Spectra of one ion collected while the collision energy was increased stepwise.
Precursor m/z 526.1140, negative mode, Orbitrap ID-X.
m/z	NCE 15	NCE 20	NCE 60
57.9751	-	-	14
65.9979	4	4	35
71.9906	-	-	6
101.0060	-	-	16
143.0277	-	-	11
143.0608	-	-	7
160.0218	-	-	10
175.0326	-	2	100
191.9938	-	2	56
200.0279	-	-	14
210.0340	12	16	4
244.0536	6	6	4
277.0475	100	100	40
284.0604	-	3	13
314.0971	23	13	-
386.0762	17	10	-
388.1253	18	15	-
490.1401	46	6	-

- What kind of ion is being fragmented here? [M+Cl]-
- Top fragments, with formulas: 490.1401 C25H24N5O2S2-, 314.0971 C16H16N3O2S-, 277.0475 C13H13N2OS2-, 210.0340 C8H8N3O2S-, 101.0060 C4H5OS-
- Based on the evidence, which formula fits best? C25H25N5O2S2
- Structure, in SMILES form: CCC(Sc1nc(=O)cc(N)n1CCc1ccccc1)C(=O)Nc1nc(-c2ccccc2)cs1
